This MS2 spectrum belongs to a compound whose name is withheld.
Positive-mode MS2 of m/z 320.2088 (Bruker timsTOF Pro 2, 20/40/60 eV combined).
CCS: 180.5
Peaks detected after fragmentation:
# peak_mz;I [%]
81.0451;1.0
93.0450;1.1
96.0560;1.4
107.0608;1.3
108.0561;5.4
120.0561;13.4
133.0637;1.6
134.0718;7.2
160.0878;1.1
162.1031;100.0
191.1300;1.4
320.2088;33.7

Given [M+H]+, one obtains M = 320.2088 - 1.0073 = 319.2015 Da.
My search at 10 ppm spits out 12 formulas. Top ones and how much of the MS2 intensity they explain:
C13H26FN5O3 -1.4 ppm, 4%
C16H25N5O2 +2.2 ppm, 100%
C14H30N3O3P -3.0 ppm, 4%
C11H23F2N9 -9.2 ppm, 9%
C14H24F3N5 +9.8 ppm, 8%
C16H25N5O2 (+2.2 ppm, RDBE 7) gives the best fit to the product ions.
Breaking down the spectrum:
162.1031 C9H12N3+, loss of C7H14N2O2
134.0718 C7H8N3+, loss of C9H18N2O2
120.0561 C6H6N3+, loss of C10H20N2O2
108.0561 C5H6N3+, loss of C11H20N2O2
Putative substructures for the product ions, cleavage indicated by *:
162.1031 *CC1CCCN1c1cccnn1
134.0718 *CCCN(*)c1cccnn1
120.0561 *CCN(*)c1cccnn1
108.0561 *CN(*)c1cccnn1
Top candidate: N-(oxan-4-yl)-2-({[1-(pyridazin-3-yl)pyrrolidin-2-yl]methyl}amino)acetamide, C16H25N5O2, SMILES O=C(CNCC1CCCN1c1cccnn1)NC1CCOCC1
